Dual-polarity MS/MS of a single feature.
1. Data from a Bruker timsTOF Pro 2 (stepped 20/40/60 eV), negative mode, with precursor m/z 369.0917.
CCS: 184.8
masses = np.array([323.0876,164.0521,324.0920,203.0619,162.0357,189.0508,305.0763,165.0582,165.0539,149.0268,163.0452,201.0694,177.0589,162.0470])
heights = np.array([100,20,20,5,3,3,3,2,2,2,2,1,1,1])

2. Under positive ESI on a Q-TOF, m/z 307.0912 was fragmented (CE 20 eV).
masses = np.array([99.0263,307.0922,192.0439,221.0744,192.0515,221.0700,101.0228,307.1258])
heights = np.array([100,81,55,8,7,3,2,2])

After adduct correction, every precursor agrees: 324.0935 from 369.0917 as [M+HCOO]-; 324.0945 from 307.0912 as [M+H-H2O]+.
Question: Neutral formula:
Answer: C15H17FN2O3S
Question: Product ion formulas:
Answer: from the [M+H-H2O]+ precursor, 221.0744 C11H13N2OS+, 221.0700 C14H9N2O+, 99.0263 C5H7S+
Question: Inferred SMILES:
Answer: O=C1CCc2cc(C(=O)NCC3(O)CCSC3)c(F)cc2N1
Question: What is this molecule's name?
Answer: 7-fluoro-N-[(3-hydroxythiolan-3-yl)methyl]-2-oxo-1,2,3,4-tetrahydroquinoline-6-carboxamide
